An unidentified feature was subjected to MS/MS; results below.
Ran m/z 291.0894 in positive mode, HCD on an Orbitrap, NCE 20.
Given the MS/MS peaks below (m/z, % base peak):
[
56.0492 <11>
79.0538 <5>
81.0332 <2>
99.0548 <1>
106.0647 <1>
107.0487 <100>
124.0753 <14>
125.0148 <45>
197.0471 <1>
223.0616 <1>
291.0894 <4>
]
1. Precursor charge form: [M+H-H2O]+
2. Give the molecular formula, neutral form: C15H17ClN2O3
3. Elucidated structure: O=C(NCCC(O)c1ccco1)NCc1ccc(Cl)cc1
